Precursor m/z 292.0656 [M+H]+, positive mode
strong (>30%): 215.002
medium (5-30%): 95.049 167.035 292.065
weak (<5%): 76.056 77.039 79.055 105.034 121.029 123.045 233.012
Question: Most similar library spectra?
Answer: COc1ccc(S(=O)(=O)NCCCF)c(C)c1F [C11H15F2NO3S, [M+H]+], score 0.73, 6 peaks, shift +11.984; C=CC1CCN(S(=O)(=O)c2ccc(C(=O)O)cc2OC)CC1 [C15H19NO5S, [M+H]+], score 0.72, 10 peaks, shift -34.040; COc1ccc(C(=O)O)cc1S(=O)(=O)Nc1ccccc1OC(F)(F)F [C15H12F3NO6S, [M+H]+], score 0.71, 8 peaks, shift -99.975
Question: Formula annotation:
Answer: C11H14FNO5S
Question: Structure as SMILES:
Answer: COc1cc(C(=O)O)ccc1S(=O)(=O)N(C)CCF
Question: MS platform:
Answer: Bruker timsTOF Pro 2
Question: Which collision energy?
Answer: 20 eV
Question: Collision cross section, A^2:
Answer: 158.1
